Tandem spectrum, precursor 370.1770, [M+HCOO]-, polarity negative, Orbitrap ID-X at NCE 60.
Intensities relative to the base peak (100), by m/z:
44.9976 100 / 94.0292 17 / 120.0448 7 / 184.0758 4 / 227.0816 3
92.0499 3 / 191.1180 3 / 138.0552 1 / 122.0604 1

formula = C19H23N3O2
smiles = O=C(NCc1ccccc1)c1ccc(=O)n(CCN2CCCC2)c1
name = N-BENZYL-6-OXO-1-[2-(PYRROLIDIN-1-YL)ETHYL]-1,6-DIHYDROPYRIDINE-3-CARBOXAMIDE
